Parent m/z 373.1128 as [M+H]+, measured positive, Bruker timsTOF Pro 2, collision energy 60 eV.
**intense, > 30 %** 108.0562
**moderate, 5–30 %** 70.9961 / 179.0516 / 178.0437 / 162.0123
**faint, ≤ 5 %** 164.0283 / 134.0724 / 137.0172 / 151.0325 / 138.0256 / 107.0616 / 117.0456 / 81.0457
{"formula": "C21H16N4OS", "groups": "nitrile, benzene ring, pyrazole, thiazole", "smiles": "Cn1cc(-c2nc(COc3ccc(-c4ccc(C#N)cc4)cc3)cs2)cn1"}
